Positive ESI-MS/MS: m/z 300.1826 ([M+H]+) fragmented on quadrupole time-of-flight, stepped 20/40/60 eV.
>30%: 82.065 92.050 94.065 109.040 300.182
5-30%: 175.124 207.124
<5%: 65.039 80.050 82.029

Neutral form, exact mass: 299.1746. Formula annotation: C16H21N5O. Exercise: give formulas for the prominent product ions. 207.124 C10H15N4O+; 175.124 C11H15N2+; 109.040 C5H5N2O+; 94.065 C6H8N+; 92.050 C6H6N+; 82.065 C5H8N+. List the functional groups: amide; tertiary amine; pyridine; piperidine; pyrazole. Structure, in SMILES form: Cn1cc(C(=O)NC2CCN(Cc3cccnc3)CC2)cn1. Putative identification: 1-methyl-N-{1-[(pyridin-3-yl)methyl]piperidin-4-yl}-1H-pyrazole-4-carboxamide.
